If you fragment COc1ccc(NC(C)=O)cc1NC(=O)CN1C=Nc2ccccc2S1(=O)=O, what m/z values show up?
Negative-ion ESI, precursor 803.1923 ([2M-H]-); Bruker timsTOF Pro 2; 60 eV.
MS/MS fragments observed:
401.092 70
337.131 50
221.003 6
220.999 4
205.062 61
204.079 15
191.049 5
181.008 100
175.014 7
168.011 4
131.061 21
117.046 34
CCS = 254.7
